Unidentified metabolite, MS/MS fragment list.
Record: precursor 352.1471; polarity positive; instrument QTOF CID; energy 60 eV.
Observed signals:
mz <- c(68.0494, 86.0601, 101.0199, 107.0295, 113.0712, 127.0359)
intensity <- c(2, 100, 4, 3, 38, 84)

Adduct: [M+H]+
Fragments: 127.0359 C7H5F2+, 113.0712 C5H9N2O+, 107.0295 C7H4F+, 86.0601 C4H8NO+
Formula: C17H19F2N3O3
Smiles: c1(CC(=O)N2CCOCC2c2nnc(C(C)C)o2)cccc(F)c1F
